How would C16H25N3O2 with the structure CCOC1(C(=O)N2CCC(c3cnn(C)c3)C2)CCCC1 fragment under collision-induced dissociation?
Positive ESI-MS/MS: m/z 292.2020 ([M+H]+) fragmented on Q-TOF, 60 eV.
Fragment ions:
77.039	16
85.066	15
91.055	12
93.058	36
94.066	44
95.050	46
95.061	100
108.082	18
119.061	18
120.069	16
133.077	18
135.093	33
Collision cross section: 170.9
